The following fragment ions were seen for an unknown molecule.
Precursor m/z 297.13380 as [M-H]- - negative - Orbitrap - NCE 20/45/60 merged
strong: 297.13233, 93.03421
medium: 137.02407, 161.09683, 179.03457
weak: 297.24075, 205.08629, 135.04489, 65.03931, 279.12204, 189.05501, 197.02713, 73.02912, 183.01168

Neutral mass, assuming [M-H]-: 297.13380 + 1.0073 = 298.1411 Da.
Exam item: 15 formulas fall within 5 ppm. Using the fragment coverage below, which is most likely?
C9H15FN10O -1.2 ppm, 66%
C15H22O6 -1.9 ppm, 95%
C11H18F4N4O -2.0 ppm, 61%
C16H23FO2S +2.7 ppm, 71%
C16H26OS2 -4.8 ppm, 66%
Flag: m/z 137.02407 has no C16H23FO2S-derived formula; C15H22O6 gives C7H5O3-.
Fragment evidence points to C15H22O6; deviation -1.9 ppm, 5 rings plus double bonds.
Breaking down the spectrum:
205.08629 C12H13O3-, loss of C3H8O3
179.03457 C9H7O4-, loss of C6H14O2
161.09683 C11H13O-, loss of C4H8O5
137.02407 C7H5O3-, loss of C8H16O3
93.03421 C6H5O-, loss of C9H16O5
Cleaved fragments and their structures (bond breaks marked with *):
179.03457 *C(C)(O)c1ccc(C(=O)O)cc1O
137.02407 *c1ccc(C(=O)O)cc1O
93.03421 *c1ccc(*)c(O)c1
Best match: 3-hydroxy-4-(2,6,7-trihydroxy-6-methylheptan-2-yl)benzoic acid (C15H22O6), SMILES CC(O)(CO)CCCC(C)(O)c1ccc(C(=O)O)cc1O
Based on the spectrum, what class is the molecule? Sesquiterpenoids
